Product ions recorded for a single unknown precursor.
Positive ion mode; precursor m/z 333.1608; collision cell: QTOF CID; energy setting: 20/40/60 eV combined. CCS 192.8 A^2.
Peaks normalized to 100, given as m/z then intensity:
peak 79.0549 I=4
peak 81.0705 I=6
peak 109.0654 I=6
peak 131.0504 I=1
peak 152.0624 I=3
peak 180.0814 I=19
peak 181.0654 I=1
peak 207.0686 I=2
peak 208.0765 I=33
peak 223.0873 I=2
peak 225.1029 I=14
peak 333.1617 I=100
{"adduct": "[M+H]+", "neutral_mass": "332.1525", "precursor_ion": "C21H21N2O2+", "fragments": "225.1029 C14H13N2O+, 208.0765 C14H10NO+, 180.0814 C13H10N+, 109.0654 C7H9O+, 81.0705 C6H9+, 79.0549 C6H7+", "formula": "C21H20N2O2", "rdbe": "13", "groups": "amide; benzene ring; pyridine; furan", "smiles": "O=C(NC(c1cccnc1)c1cc2ccccc2o1)C1C2CCCC21"}
